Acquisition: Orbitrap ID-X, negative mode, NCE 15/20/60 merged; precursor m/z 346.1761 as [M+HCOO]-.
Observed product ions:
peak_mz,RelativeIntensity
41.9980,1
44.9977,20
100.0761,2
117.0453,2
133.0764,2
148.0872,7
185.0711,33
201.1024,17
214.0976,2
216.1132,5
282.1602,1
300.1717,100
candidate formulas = C12H24ClN7 (-0.9 ppm), C14H27ClF3N (-1.7 ppm), C17H23N3O2 (-3.8 ppm), C15H22F3N3 (+4.4 ppm); 8 CHNOPSFCl formulas within 5 ppm
formula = C17H23N3O2
smiles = CCCCC(=O)NN=C(C)c1cccc(NC(=O)C2CC2)c1
